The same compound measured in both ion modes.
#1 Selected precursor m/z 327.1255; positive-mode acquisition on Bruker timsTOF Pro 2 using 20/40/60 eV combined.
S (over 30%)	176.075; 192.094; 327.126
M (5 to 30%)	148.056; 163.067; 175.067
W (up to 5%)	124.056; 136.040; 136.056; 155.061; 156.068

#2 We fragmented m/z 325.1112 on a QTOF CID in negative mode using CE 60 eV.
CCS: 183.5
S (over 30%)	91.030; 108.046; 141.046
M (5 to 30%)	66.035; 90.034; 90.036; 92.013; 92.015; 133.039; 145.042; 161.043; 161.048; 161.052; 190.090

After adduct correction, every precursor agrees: 326.1182 from 327.1255 as [M+H]+, 326.1185 from 325.1112 as [M-H]-.
FORMULA	C17H15FN4O2
FRAGMENTS	from the [M+H]+ precursor, 192.094 C10H11FN3+, 176.075 C10H9FN2+, 175.067 C10H8FN2+, 163.067 C9H8FN2+, 136.040 C7H6NO2+
SMILES	Cc1ccc(C(=O)NCc2ccc(-n3ccnc3)c(F)c2)c(=O)[nH]1
